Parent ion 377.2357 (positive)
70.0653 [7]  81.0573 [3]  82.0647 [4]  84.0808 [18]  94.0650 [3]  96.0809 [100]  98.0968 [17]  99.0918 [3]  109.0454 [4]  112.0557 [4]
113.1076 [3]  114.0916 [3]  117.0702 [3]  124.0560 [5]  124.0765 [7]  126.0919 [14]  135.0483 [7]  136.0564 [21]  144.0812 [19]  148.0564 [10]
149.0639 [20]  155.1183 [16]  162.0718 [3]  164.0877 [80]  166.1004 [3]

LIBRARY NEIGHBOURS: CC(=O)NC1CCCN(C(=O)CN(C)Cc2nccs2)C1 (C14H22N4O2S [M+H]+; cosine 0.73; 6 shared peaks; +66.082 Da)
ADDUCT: [M+H]+
FORMULA: C20H29FN4O2
SMILES: CC(=O)NC1CCCN(C(=O)CN2CCC(Nc3ccccc3F)CC2)C1
INSTRUMENT: Bruker timsTOF Pro 2
COLLISION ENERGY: 60 eV
CCS: 196.5
